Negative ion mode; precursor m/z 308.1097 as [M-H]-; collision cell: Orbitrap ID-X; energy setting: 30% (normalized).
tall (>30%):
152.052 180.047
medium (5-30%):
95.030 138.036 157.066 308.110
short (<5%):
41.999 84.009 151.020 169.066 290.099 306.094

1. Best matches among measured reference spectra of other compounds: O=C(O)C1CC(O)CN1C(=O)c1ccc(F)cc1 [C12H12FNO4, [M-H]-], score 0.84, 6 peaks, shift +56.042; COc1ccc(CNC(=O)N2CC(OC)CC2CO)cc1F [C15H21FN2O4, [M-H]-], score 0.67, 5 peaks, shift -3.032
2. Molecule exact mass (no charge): 309.1165
3. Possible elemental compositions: C10H19N3O8 (-0.8 ppm), C14H19F4NS (-1.5 ppm), C19H16FNO2 (+1.5 ppm), C7H19F3N5O3P (-2.5 ppm), C9H17F2N7OS (-4.4 ppm); 18 CHNOPSFCl formulas within 5 ppm
4. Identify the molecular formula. C19H16FNO2
5. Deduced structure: O=C(NCC(O)c1cccc2ccccc12)c1cccc(F)c1
